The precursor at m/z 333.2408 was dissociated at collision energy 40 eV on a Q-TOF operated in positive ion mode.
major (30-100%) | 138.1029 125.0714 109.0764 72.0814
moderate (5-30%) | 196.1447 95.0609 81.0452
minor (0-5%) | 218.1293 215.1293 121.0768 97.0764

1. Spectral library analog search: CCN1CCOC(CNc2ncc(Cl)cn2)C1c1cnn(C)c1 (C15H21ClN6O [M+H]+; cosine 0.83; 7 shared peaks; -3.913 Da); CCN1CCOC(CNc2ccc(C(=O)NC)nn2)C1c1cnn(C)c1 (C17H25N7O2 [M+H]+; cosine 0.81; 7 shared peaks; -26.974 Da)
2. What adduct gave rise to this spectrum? [M+H]+
3. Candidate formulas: C14H29FN6O2 (-0.2 ppm), C15H33N4O2P (-1.8 ppm), C17H28N6O (+3.2 ppm), C12H28F4N6 (+7.1 ppm), C18H33FO4 (-8.3 ppm); 14 CHNOPSFCl formulas within 10 ppm
4. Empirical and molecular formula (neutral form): C17H28N6O
5. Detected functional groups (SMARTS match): secondary amine, tertiary amine, morpholine, pyrazole
6. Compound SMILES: CCN1CCOC(CNCc2ccnn2CC)C1c1cnn(C)c1
7. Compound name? [(1-ethyl-1H-pyrazol-5-yl)methyl]({[(2S,3S)-4-ethyl-3-(1-methyl-1H-pyrazol-4-yl)morpholin-2-yl]methyl})amine
